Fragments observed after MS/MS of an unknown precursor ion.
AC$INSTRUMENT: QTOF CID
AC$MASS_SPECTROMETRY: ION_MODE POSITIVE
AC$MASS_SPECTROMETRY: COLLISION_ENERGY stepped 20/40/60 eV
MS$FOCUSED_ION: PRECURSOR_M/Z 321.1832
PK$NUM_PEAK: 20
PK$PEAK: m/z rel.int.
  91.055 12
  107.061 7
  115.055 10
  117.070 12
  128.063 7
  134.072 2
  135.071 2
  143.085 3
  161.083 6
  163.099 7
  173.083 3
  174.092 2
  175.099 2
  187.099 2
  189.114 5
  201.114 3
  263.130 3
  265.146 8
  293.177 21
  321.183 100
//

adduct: [M+H]+
diagnostic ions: 91.055 = benzyl/tropylium
formula: C18H20N6
rdbe: 12
groups: aniline nitrogen, benzene ring, piperidine, pyrimidine
smiles: c1ccc(C2CCCN(c3ncnc4c3nnn4C3CC3)C2)cc1
name: 1-{3-cyclopropyl-3H-[1,2,3]triazolo[4,5-d]pyrimidin-7-yl}-3-phenylpiperidine
